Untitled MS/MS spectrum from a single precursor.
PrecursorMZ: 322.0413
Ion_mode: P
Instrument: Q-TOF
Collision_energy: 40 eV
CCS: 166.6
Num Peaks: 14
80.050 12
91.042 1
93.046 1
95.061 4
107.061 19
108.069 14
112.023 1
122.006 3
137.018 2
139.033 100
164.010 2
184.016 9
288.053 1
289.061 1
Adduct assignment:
[M+H]+
What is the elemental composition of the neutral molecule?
C10H10F3N5S2
SMILES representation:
Nc1cccc(CSc2nnc(NCC(F)(F)F)s2)n1
